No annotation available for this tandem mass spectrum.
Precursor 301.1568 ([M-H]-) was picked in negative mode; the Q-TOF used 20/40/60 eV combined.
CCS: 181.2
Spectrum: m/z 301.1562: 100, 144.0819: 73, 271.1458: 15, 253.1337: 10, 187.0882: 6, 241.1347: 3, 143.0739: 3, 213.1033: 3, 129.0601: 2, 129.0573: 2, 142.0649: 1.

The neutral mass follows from [M-H]- as 301.1568 + 1.0073 = 302.1641 Da.
For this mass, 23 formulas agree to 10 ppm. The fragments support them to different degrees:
C8H24FN6O3P +3.1 ppm, 95%
C17H22N2O3 +3.4 ppm, 95%
C11H23N6O2P +6.8 ppm, 90%
C10H19FN8O2 +8.5 ppm, 84%
Tied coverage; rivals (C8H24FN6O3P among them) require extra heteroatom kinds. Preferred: C17H22N2O3, +3.4 ppm, RDBE 8.
Explaining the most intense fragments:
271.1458 C16H19N2O2-, loss of formaldehyde (CH2O)
253.1337 C16H17N2O-, loss of CH4O2
187.0882 C11H11N2O-, loss of C6H10O2
144.0819 C10H10N-, loss of C7H11NO3
We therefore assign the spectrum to Cc1ccc2[nH]c(C(=O)NC3CC(CO)(CO)C3)cc2c1C, a compound of formula C17H22N2O3.
